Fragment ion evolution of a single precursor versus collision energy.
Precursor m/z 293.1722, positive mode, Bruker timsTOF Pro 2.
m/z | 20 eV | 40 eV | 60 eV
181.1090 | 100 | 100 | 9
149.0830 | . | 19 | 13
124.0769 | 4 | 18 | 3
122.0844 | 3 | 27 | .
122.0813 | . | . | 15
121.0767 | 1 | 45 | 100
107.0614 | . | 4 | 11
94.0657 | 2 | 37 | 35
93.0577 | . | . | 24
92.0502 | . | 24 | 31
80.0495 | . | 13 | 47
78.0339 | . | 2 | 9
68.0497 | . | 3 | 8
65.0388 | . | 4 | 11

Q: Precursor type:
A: [M+H]+
Q: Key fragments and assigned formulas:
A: 181.1090 C8H13N4O+; 149.0830 C7H9N4+; 107.0614 C6H7N2+; 94.0657 C6H8N+; 93.0577 C6H7N+; 92.0502 C6H6N+; 80.0495 C5H6N+; 65.0388 C5H5+
Q: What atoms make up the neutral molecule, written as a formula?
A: C13H20N6O2
Q: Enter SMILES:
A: CCCc1noc(CN2CC(OC)C(c3c[nH]nn3)C2)n1
Q: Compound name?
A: 5-{[(3S,4S)-3-methoxy-4-(1H-1,2,3-triazol-4-yl)pyrrolidin-1-yl]methyl}-3-propyl-1,2,4-oxadiazole
